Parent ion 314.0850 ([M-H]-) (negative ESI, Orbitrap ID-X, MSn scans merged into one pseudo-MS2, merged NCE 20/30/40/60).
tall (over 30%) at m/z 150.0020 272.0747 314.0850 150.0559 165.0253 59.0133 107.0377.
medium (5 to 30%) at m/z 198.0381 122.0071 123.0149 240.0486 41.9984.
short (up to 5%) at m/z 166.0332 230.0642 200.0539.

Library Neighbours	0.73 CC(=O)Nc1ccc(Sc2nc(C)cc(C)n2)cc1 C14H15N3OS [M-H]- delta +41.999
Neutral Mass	315.0929
Formula	C17H17NO3S
Fragments	272.0747 C15H14NO2S-; 165.0253 C8H7NOS-; 150.0020 C7H4NOS-
Neutral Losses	C2H2O (ketene) to 272.0747
Diagnostic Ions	59.0133 = acetate or sugar cross-ring ion, 41.9984 = cyanate
Rdbe	10
Smiles	CC(=O)Nc1ccc(Sc2ccccc2COC(C)=O)cc1
